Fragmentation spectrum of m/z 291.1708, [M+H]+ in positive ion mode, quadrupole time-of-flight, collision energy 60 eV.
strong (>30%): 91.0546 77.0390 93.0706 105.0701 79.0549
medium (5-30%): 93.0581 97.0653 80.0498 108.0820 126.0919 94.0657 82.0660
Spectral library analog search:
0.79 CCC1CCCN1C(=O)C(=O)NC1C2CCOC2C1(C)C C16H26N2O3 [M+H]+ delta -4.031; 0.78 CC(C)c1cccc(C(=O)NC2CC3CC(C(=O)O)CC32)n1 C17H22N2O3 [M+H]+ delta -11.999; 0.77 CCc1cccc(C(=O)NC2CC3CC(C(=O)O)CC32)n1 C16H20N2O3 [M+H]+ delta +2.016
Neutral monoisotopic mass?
290.1630
State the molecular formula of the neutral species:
C16H22N2O3
Major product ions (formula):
93.0706 C7H9+, 91.0546 C7H7+, 77.0390 C6H5+
What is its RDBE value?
7
Substructures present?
amide; alcohol; secondary amine; benzene ring; pyrrolidine
What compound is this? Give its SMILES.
C1COCC2CNCC12C(=O)NCc1ccccc1CO
